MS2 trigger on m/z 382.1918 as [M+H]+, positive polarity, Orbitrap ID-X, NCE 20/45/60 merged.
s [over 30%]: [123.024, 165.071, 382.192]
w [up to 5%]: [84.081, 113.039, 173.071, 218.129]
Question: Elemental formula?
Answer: C22H24FN3O2
Question: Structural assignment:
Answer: c1cc(F)ccc1C(=O)CCCN1CCC(n2c(=O)[nH]c3ccccc32)CC1
Question: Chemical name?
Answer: Benperidol
